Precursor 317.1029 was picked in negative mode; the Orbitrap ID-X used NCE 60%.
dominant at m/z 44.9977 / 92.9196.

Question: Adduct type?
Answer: [M-H]-
Question: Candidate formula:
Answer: C17H18O6
Question: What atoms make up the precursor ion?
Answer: C17H17O6-
Question: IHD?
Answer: 9
